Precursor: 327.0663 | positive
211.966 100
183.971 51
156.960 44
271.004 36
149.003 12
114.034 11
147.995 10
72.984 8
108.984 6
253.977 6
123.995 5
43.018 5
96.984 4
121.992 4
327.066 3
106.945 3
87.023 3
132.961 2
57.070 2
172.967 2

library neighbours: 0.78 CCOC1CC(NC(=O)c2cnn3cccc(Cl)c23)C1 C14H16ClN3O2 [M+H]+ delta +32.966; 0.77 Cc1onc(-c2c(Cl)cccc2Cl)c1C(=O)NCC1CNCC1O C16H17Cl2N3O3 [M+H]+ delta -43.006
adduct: [M+H]+
formula: C15H16Cl2N2O2
rdbe: 8
smiles: Cc1onc(-c2c(Cl)cccc2Cl)c1C(=O)NC(C)(C)C
instrument: Orbitrap ID-X, MSn scans merged into one pseudo-MS2
collision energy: stepped or merged NCE 20/30/40/60
